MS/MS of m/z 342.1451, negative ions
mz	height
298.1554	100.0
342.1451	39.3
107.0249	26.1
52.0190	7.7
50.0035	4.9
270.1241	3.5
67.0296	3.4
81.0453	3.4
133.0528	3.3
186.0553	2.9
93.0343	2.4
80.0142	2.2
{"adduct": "[M-H]-", "formula": "C18H21N3O4", "neutral_losses": "CO2 (carbon dioxide) to 298.1554", "smiles": "CCOc1ccc(C2CCCN2C(=O)Cn2ccc(C(=O)O)n2)cc1", "instrument": "Orbitrap ID-X, MSn scans merged into one pseudo-MS2", "collision_energy": "stepped or merged NCE 20/30/40/60"}
